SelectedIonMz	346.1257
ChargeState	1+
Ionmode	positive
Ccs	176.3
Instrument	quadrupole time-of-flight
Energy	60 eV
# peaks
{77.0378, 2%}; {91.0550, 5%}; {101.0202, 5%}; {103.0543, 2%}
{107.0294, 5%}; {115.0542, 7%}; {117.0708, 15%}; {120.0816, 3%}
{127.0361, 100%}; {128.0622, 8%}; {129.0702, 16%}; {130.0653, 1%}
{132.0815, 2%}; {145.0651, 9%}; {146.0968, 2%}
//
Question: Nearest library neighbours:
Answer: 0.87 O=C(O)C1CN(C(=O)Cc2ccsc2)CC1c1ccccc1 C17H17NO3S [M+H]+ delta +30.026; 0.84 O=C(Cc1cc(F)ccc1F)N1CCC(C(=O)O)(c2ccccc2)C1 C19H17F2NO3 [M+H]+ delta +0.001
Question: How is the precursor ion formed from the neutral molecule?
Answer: [M+H]+
Question: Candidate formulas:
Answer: C19H17F2NO3 (+2.2 ppm), C18H19NO6 (-8.2 ppm), C14H16ClN9 (-9.5 ppm); 67 CHNOPSFCl formulas within 10 ppm
Question: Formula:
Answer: C19H17F2NO3
Question: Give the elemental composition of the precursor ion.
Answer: C19H18F2NO3+
Question: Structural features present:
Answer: carboxylic acid; amide; benzene ring; pyrrolidine; aryl fluoride
Question: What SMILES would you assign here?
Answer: C(=O)(Cc1c(F)cccc1F)N1CC(C(=O)O)C(c2ccccc2)C1
